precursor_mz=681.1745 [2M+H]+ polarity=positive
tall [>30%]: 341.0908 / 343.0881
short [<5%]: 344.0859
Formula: C15H17ClN2O5
Precursor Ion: C30H35Cl2N4O10+
Rdbe: 8
Instrument: Bruker timsTOF Pro 2
Collision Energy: 20 eV
Ccs: 242.3
